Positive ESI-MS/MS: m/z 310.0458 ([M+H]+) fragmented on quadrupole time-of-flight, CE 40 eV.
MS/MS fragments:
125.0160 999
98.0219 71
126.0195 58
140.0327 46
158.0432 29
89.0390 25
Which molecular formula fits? C12H11ClF3NO3. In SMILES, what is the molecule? O=C(O)CC(NC(=O)Cc1cccc(Cl)c1)C(F)(F)F.
